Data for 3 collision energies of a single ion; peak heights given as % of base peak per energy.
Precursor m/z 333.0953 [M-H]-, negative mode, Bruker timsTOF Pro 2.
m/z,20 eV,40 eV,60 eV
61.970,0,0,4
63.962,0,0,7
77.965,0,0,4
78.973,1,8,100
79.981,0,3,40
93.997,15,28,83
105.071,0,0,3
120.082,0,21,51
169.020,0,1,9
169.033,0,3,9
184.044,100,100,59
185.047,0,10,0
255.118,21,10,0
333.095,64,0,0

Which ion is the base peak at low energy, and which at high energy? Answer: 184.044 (C8H10NO2S-) and 78.973 (HNO2S-), respectively.
{"fragments": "255.118 C12H19N2O2S-, 184.044 C8H10NO2S-, 93.997 CH4NO2S-, 79.981 H2NO2S-, 78.973 HNO2S-", "formula": "C13H22N2O4S2", "smiles": "C(C)c1ccc(S(=O)(=O)NCC(C)(C)NS(C)(=O)=O)cc1"}
